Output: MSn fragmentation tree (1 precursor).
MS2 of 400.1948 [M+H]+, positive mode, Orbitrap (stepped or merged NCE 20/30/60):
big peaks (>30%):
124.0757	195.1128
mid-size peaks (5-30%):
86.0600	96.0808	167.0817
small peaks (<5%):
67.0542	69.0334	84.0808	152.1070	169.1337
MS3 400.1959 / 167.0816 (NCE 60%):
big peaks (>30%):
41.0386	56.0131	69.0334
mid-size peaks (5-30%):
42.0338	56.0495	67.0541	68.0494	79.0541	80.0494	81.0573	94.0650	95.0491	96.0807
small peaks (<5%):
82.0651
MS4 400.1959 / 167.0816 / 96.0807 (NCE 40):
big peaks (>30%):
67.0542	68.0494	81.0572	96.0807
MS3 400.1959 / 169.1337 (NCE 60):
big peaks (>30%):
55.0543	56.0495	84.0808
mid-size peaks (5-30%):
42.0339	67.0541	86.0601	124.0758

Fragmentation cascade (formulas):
C18H25F3N5O2+, minus C10H14F3N3 gives C8H11N2O2+, minus C2HNO2 gives C6H10N+
C18H25F3N5O2+, minus C9H8F3N3O gives C9H17N2O+
{"formula": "C18H24F3N5O2", "smiles": "O=C(Nc1cn(CC(F)(F)F)nc1C1CC1)N1CCC(N2CCCC2=O)CC1"}
